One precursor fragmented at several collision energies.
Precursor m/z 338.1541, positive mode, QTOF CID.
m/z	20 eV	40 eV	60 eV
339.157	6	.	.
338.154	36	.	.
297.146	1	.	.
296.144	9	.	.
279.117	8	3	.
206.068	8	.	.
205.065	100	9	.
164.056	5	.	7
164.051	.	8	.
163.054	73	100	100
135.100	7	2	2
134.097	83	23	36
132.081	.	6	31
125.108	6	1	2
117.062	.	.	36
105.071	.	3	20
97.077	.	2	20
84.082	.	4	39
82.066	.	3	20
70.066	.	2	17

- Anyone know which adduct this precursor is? [M+H]+
- Assign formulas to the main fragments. 134.097 C9H12N+, 132.081 C9H10N+, 105.071 C8H9+, 97.077 C5H9N2+, 84.082 C5H10N+, 82.066 C5H8N+, 70.066 C4H8N+
- Chemical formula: C16H23N3O3S
- Identity: N-[1-(1,2,3,4-tetrahydroisoquinoline-2-sulfonyl)piperidin-3-yl]acetamide
- Proposed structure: C1c2ccccc2CCN1S(=O)(=O)N1CCCC(NC(C)=O)C1
